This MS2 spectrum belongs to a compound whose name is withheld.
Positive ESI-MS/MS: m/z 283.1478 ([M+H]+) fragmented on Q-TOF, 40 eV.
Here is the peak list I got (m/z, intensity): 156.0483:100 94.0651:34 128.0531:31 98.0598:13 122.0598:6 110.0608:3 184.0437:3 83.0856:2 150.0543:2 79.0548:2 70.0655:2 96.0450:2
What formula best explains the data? C14H22N2O2S
Structure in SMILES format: CCC1(NC(=O)C2CSC3(C)CCC(=O)N23)CCC1
Known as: N-(1-ethylcyclobutyl)-7a-methyl-5-oxo-hexahydropyrrolo[2,1-b][1,3]thiazole-3-carboxamide
